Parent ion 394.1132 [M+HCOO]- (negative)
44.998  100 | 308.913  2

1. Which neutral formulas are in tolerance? C16H14F3N5O (-0.1 ppm), C11H20FN7OS2 (-1.4 ppm), C14H19N7S2 (+1.9 ppm), C11H24ClNO9 (+3.0 ppm); 40 CHNOPSFCl formulas within 5 ppm
2. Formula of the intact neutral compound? C16H14F3N5O
3. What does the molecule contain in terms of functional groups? pyridine, pyrazole, pyrimidine, trifluoromethyl
4. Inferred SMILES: Cc1cc(N2CC(Oc3ccnc(C(F)(F)F)c3)C2)n2nccc2n1
5. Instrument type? Orbitrap ID-X
6. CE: stepped or merged NCE 15/20/60
